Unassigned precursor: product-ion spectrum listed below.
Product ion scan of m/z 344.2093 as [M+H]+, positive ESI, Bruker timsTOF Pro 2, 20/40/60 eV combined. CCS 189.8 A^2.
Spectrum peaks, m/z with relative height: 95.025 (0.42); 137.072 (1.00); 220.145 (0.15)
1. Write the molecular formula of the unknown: C18H25N5O2
2. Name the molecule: 2-(5-cyclobutyl-1,3,4-oxadiazol-2-yl)-1-(1-propyl-1H-pyrazole-4-carbonyl)piperidine
3. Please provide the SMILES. CCCn1cc(C(=O)N2CCCCC2c2nnc(C3CCC3)o2)cn1
